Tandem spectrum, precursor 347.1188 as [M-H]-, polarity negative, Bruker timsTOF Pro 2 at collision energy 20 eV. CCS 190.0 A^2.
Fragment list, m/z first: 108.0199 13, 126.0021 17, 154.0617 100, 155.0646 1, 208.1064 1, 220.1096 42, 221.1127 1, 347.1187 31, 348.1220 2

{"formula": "C16H20N4O3S", "smiles": "CCOC(=O)c1c[nH]n(C2CCN(C(=O)c3cccs3)CC2)c1=N"}
